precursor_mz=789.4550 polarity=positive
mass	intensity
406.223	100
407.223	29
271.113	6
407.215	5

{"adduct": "[2M+Na]+", "formula": "C21H29N5O2", "instrument": "Bruker timsTOF Pro 2", "collision_energy": "60 eV", "ccs": "286.1"}
